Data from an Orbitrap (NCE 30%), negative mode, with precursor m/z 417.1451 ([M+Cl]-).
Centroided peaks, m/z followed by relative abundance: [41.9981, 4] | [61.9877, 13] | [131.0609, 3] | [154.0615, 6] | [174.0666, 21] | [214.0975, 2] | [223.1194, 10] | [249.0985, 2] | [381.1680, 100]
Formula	C19H22N6O3
Groups	amide, benzene ring, pyrrolidine, imidazole, pyrimidine
Smiles	Cn1c(N2CCC(NC(=O)Cn3cnc4ccccc43)C2)cc(=O)n(C)c1=O
